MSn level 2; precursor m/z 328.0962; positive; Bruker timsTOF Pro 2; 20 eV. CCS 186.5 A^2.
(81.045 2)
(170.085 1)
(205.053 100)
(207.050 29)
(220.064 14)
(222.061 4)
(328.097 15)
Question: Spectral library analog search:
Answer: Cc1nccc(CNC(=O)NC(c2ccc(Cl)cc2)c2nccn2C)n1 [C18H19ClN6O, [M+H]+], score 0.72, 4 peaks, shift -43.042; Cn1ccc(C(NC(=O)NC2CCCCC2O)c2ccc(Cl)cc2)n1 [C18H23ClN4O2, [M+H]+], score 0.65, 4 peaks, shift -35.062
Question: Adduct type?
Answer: [M+H]+
Question: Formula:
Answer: C16H14ClN5O
Question: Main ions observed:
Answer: 220.064 C11H11ClN3+; 205.053 C11H10ClN2+
Question: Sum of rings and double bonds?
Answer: 12
Question: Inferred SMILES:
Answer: Cn1ccc(C(NC(=O)c2ccnnc2)c2ccc(Cl)cc2)n1
